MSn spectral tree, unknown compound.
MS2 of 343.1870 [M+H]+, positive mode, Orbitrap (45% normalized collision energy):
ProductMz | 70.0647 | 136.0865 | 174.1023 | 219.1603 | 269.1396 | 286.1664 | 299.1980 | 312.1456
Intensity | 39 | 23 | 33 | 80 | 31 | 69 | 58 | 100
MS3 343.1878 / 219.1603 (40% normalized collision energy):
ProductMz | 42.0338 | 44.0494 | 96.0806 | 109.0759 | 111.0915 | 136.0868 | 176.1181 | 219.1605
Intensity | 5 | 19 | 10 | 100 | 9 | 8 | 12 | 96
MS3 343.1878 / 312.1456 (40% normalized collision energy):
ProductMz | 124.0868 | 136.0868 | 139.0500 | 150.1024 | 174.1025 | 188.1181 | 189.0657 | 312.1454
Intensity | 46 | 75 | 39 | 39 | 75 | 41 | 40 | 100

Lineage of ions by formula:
C17H23N6O2+, minus C5H4N2O2 gives C12H19N4+
C17H23N6O2+, minus CH5N gives C16H18N5O2+
Formula	C17H22N6O2
Smiles	Cc1ncnc(N2CC3CN(c4cc(=O)n(C)c(=O)[nH]4)CC3C2)c1C
